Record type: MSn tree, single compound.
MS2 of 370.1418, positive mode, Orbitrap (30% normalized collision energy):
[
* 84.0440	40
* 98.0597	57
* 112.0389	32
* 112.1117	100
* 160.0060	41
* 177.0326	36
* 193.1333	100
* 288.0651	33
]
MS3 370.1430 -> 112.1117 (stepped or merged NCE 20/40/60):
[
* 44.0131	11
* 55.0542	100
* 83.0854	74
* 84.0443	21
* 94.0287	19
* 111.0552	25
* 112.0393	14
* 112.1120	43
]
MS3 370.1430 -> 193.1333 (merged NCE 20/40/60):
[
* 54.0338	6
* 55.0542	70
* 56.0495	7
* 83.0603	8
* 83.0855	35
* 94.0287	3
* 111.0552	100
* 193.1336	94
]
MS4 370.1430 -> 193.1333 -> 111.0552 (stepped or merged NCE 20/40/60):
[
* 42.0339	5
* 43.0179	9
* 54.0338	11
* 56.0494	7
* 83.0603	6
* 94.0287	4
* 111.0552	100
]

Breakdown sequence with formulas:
C16H24N3O5S+ -(C9H10N2O5S)-> C7H14N+
C16H24N3O5S+ -(C5H7NO4S)-> C11H17N2O+ -(C6H10)-> C5H7N2O+
- Give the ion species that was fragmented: [M+H]+
- Anyone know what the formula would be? C16H23N3O5S
- Suggested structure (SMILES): Cc1noc(C)c1S(=O)(=O)NC(=O)C1CC(=O)N(C2CCCCC2)C1
